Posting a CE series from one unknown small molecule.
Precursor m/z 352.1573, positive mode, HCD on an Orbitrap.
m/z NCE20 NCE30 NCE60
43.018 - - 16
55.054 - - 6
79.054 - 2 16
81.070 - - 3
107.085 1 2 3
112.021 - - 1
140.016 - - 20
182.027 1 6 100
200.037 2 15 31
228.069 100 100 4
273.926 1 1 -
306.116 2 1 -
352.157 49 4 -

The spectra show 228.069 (C10H14NO3S+) as the strongest signal at low energy, with 182.027 (C8H8NO2S+) taking its place at high energy.
Question: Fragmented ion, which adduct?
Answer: [M+H]+
Question: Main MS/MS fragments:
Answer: 228.069 C10H14NO3S+; 200.037 C8H10NO3S+; 182.027 C8H8NO2S+; 79.054 C6H7+; 43.018 C2H3O+
Question: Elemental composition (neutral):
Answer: C18H25NO4S
Question: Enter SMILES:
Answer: C(CC1CCCC1)C(=O)Nc1sc(C(C)=O)c(C)c1C(=O)OCC
